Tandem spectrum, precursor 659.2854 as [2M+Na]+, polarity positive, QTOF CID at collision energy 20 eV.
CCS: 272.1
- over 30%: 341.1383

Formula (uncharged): C19H18N4O
Identify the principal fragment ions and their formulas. 341.1383 C19H18N4NaO+
